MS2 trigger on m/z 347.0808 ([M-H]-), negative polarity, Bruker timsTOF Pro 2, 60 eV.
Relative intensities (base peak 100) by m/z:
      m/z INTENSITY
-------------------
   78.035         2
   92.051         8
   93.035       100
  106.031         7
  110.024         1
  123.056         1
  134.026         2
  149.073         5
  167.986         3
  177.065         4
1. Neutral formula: C17H17ClN2O4
2. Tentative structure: CC(NC(=O)COc1ccccc1)C(=O)Nc1ccc(O)c(Cl)c1
3. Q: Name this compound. N-(3-chloro-4-hydroxyphenyl)-2-(2-phenoxyacetamido)propanamide
